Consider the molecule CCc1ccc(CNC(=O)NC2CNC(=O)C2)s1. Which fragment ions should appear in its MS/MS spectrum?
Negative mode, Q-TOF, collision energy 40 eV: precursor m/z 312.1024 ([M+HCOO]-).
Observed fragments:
(82.030 | 6) = C4H4NO-, (111.027 | 9) = C6H7S-, (140.054 | 100) = C7H10NS-, (183.060 | 15) = C8H11N2OS-
Collision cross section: 238.2
